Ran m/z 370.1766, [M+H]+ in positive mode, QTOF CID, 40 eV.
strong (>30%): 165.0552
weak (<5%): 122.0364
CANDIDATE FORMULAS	C13H29ClN5O3P (-0.9 ppm), C20H23N3O4 (+1.3 ppm), C11H28N7O3PS (-5.1 ppm), C12H25ClF5N5 (-6.9 ppm), C25H23NO2 (-9.6 ppm); 68 CHNOPSFCl formulas within 10 ppm
FORMULA	C20H23N3O4
FRAGMENTS	165.0552 C9H9O3+
GROUPS	amide, methoxy, benzene ring, pyridine, pyrrolidine
SMILES	c1ccncc1CNC(=O)C1CCCN1C(=O)c1ccc(OC)cc1OC
NAME	1-(2,4-dimethoxybenzoyl)-N-[(pyridin-3-yl)methyl]pyrrolidine-2-carboxamide
